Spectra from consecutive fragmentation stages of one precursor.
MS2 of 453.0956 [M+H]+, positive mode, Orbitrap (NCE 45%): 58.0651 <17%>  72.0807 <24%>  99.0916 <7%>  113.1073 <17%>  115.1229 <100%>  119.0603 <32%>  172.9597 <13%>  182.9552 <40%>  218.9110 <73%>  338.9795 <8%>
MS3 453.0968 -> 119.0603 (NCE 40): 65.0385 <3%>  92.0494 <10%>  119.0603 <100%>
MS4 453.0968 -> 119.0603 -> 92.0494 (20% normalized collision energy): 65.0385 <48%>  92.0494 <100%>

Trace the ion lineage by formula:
C19H26BrN4O2S+ -(C12H19BrN2O2S)-> C7H7N2+ -(CHN)-> C6H6N+
{"formula": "C19H25BrN4O2S", "smiles": "CCN1CCN(C(CNS(=O)(=O)c2ccc(Br)cc2)c2cccnc2)CC1"}
